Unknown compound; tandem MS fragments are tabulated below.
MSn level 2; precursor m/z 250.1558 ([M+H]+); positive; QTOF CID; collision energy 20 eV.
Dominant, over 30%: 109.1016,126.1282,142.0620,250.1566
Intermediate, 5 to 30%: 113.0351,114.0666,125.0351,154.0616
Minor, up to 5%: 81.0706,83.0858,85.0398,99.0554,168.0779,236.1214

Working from [M+H]+: M = 250.1558 - 1.0073 = 249.1485 Da.
Filtering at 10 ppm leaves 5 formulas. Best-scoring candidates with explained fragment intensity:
C10H20FN3O3 -1.4 ppm, 69%
C13H19N3O2 +3.2 ppm, 100%
C8H20ClN7 +6.6 ppm, 65%
Most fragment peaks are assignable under C13H19N3O2, so it is kept (+3.2 ppm, RDBE 6).
Formulas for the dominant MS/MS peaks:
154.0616 C6H8N3O2+, loss of C7H12
142.0620 C5H8N3O2+, loss of C8H12
126.1282 C8H16N+, loss of C5H4N2O2
125.0351 C5H5N2O2+, loss of C8H15N
114.0666 C4H8N3O+, loss of C9H12O
113.0351 C4H5N2O2+, loss of C9H15N
109.1016 C8H13+, loss of C5H7N3O2
85.0398 C3H5N2O+, loss of C10H15NO
Fragment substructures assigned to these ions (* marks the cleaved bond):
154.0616 *C(*)NC(=O)Nc1conc1C
142.0620 *NC(=O)Nc1conc1C
126.1282 *NC1CC12CCCCC2
125.0351 *C(=O)Nc1conc1C
Candidate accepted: Cc1nocc1NC(=O)NC1CC12CCCCC2, C13H19N3O2.
Why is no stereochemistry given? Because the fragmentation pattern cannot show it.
